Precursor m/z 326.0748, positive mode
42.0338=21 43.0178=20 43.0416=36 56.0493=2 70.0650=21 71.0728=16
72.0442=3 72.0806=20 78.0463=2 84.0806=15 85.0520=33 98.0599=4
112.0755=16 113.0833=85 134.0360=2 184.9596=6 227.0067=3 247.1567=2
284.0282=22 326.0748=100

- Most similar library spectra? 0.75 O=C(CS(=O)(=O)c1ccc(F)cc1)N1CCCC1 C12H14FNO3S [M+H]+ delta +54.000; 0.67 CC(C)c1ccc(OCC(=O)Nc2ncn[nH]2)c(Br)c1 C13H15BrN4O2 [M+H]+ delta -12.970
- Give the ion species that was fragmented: [M+H]+
- Elemental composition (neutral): C15H20BrNO2
- Annotate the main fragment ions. 284.0282 C12H15BrNO2+; 113.0833 C6H11NO+; 85.0520 C4H7NO+; 72.0806 C4H10N+; 70.0650 C4H8N+; 43.0416 C2H5N+; 43.0178 C2H3O+; 42.0338 C2H4N+
- Please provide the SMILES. CC(C)c1ccc(OCC(=O)N2CCCC2)c(Br)c1
- Instrument: Orbitrap ID-X, MSn scans merged into one pseudo-MS2
- Which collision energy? stepped or merged NCE 20/30/40/60
